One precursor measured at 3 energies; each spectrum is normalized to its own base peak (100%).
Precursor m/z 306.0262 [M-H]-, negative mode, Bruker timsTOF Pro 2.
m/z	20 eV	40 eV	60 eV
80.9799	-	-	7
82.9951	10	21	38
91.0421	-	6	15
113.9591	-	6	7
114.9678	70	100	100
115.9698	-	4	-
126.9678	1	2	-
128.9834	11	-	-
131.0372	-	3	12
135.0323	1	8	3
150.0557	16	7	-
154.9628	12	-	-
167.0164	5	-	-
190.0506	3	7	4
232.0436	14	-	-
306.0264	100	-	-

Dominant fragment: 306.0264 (C14H12NO3S2-) at low energy, 114.9678 (C4H3S2-) at high energy.
Question: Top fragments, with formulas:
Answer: 154.9628 C6H3OS2-, 150.0557 C8H8NO2-, 131.0372 C8H5NO-, 128.9834 C5H5S2-, 114.9678 C4H3S2-, 82.9951 C4H3S-
Question: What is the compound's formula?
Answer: C14H13NO3S2
Question: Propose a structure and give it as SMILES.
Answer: COC(=O)c1ccc(NC(=O)CSc2cccs2)cc1
Question: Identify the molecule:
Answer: methyl 4-[2-(thiophen-2-ylsulfanyl)acetamido]benzoate
